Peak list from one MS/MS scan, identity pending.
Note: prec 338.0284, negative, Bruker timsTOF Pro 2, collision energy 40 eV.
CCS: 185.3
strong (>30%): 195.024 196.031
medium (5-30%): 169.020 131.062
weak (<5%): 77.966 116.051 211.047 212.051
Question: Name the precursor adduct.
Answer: [M-H]-
Question: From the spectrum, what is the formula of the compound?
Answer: C13H13N3O4S2
Question: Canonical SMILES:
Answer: NS(=O)(=O)c1ccc2c(c1)CCN2Cc1csc([N+](=O)[O-])c1
